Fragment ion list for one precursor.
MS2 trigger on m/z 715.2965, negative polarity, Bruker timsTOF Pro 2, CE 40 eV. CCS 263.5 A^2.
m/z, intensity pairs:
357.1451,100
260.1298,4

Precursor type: [2M-H]-. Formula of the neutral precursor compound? C19H22N2O5. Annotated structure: O=C1CC(Cc2ccc(C(=O)NC3CCC(C(=O)O)CC3)cc2)C(=O)N1.
